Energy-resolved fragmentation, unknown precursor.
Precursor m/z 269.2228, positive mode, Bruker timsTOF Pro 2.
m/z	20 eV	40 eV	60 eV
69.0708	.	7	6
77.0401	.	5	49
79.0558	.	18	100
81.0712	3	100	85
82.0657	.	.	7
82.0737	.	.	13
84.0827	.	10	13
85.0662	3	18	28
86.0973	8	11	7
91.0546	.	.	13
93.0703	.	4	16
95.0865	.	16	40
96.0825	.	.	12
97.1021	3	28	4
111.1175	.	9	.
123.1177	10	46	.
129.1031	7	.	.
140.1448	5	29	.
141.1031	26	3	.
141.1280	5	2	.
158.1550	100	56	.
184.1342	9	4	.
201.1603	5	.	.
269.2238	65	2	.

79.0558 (C6H7+) becomes the base peak at high energy, while 158.1550 (C9H20NO+) holds that role at low energy.
adduct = [M+H]+
fragments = 158.1550 C9H20NO+, 141.1031 C7H13N2O+, 140.1448 C9H18N+, 123.1177 C9H15+, 97.1021 C7H13+, 96.0825 C6H10N+, 95.0865 C7H11+, 93.0703 C7H9+
formula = C15H28N2O2
smiles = CC1CC1CNC(=O)NCC1CCOC1C(C)(C)C
